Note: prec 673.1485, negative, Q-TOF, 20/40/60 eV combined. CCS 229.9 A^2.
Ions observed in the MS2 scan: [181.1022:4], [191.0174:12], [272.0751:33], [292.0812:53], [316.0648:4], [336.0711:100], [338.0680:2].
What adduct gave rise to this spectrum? [2M-H]-. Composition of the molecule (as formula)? C16H16FNO4S. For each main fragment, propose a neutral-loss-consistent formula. 336.0711 C16H15FNO4S-; 292.0812 C15H15FNO2S-; 272.0751 C15H14NO2S-. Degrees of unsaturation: 9. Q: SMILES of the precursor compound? O=C(O)C1CCCN(S(=O)(=O)c2ccc3ccccc3c2F)C1.
